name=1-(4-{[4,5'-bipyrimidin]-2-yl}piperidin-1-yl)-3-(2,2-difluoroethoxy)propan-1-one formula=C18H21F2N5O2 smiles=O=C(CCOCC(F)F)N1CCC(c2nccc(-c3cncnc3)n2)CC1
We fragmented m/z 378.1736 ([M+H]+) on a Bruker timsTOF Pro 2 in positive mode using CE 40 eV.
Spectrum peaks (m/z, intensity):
(65.0199 | 3.0) C2H3F2+
(95.0309 | 15.4) C3H5F2O+
(97.0768 | 2.0)
(137.0412 | 2.9) C5H7F2O2+
(197.0823 | 3.0) C11H9N4+
(199.0982 | 5.6) C11H11N4+
(210.0905 | 2.7)
(211.0976 | 2.1) C12H11N4+
(225.1138 | 71.1) C13H13N4+
(240.1245 | 23.7) C13H14N5+
(242.1405 | 100.0) C13H16N5+
(268.1192 | 9.6) C14H14N5O+
(296.1505 | 11.9) C16H18N5O+
CCS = 192.9
